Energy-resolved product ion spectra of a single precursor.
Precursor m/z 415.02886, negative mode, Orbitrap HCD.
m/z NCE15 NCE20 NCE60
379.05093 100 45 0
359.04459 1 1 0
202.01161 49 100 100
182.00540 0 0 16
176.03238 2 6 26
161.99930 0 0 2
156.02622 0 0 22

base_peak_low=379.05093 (C15H9F6N2O3-); base_peak_high=202.01161 (C8H3F3NO2-)
Q: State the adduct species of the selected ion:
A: [M+Cl]-
Q: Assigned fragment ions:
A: 379.05093 C15H9F6N2O3-; 202.01161 C8H3F3NO2-; 182.00540 C8H2F2NO2-; 176.03238 C7H5F3NO-; 156.02622 C7H4F2NO-
Q: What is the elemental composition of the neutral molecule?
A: C15H10F6N2O3
Q: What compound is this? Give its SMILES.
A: O=C(Nc1cc(C(F)(F)F)ccc1O)Nc1cc(C(F)(F)F)ccc1O
